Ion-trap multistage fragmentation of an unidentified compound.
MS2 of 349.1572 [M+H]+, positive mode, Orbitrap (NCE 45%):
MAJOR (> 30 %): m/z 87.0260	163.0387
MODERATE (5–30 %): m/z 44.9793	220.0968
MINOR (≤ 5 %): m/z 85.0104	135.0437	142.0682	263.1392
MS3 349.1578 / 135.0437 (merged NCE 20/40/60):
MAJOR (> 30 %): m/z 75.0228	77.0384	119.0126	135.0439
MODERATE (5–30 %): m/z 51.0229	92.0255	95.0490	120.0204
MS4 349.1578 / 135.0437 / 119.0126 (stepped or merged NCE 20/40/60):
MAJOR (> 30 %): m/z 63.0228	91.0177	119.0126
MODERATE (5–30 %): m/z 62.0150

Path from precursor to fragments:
C18H25N2O3S+, minus C10H18N2OS gives C8H7O2+, minus CH4 gives C7H3O2+
- So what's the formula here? C18H24N2O3S
- Tentative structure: COC(=O)c1ccc(C(=O)N2CCCN(C3CCSC3)CC2)cc1
